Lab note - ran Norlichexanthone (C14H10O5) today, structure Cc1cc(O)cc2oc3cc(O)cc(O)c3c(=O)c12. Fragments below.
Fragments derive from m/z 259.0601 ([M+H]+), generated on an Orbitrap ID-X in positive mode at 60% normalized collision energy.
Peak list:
strong (>30%): 151.039 244.037 [C13H8O5+] 259.060 [C14H11O5+] 68.997 213.055 [C13H9O3+] 216.042 [C12H8O4+] 185.060 [C12H9O2+] 191.070
medium (5-30%): 217.050 [C12H9O4+] 128.062 157.065 67.018 153.018 [C7H5O4+] 129.070 241.050 [C14H9O4+] 190.063 188.047 161.060
